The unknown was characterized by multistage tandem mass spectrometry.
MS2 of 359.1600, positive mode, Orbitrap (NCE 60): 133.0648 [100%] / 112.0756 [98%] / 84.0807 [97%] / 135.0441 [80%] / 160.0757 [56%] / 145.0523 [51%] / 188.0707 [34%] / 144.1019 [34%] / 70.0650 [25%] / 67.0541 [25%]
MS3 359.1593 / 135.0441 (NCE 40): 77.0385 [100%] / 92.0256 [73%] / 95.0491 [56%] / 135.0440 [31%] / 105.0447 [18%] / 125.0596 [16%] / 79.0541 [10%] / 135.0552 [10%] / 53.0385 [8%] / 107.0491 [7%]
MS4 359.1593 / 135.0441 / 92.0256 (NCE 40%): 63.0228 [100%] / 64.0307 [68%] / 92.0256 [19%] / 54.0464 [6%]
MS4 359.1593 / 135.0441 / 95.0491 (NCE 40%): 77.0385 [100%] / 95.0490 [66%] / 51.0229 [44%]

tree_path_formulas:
C19H23N2O5+, minus C11H16N2O3 gives C8H7O2+, minus C2H3O gives C6H4O+
C19H23N2O5+, minus C11H16N2O3 gives C8H7O2+, minus C2O gives C6H7O+
1. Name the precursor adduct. [M+H]+
2. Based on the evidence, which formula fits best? C19H22N2O5
3. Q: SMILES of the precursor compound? C1CC(C(=O)OC)CCN1C(=O)Cc1cc(-c2ccc(OC)cc2)on1
4. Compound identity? Methyl 1-(2-(5-(4-methoxyphenyl)isoxazol-3-yl)acetyl)piperidine-4-carboxylate
